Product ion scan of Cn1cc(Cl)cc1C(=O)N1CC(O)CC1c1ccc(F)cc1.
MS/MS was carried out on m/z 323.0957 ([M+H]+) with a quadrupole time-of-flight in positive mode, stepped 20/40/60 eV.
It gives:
78.035; 6 / 87.000; 9 / 114.011; 13 C5H5ClN+ / 123.060; 6 C8H8F+ / 127.054; 2 C10H7+ / 142.006; 100 / 147.061; 10 C10H8F+ / 201.044; 3 C8H10ClN2O2+ / 323.097; 26 C16H17ClFN2O2+
CCS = 172.2
